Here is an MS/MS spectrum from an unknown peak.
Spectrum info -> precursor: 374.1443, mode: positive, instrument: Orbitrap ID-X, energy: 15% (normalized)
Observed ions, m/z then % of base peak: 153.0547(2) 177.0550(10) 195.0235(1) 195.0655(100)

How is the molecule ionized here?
[M+NH4]+
Provide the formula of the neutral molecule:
C16H20O9
Propose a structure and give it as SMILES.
C(O)C1OC(Oc2cc(OC)ccc2C=CC(=O)O)C(O)C(O)C1O
Q: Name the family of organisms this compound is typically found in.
Asteraceae
